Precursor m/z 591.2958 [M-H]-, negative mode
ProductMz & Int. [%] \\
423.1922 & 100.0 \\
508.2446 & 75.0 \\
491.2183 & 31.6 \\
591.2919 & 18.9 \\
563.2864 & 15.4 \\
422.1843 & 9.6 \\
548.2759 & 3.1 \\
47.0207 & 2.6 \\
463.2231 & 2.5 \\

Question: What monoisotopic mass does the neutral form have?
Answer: 592.3023
Question: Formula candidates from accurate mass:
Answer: C32H36N10O2 (+1.4 ppm), C29H49ClO10 (+2.8 ppm), C22H42FN10O6P (+3.4 ppm), C27H45FN2O11 (+3.9 ppm); 197 CHNOPSFCl formulas within 5 ppm
Question: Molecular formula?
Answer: C32H36N10O2
Question: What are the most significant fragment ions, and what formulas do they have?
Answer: 548.2759 C32H34N7O2-, 508.2446 C29H30N7O2-, 491.2183 C29H27N6O2-, 423.1922 C25H23N6O-
Question: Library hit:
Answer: Targapremir-210
Question: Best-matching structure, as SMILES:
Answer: CN1CCN(c2ccc3nc(-c4ccc5nc(-c6cccc(OCCCC(=O)NCCCN=[N+]=[N-])c6)[nH]c5c4)[nH]c3c2)CC1
Question: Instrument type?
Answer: Orbitrap ID-X
Question: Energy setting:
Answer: 30% (normalized)
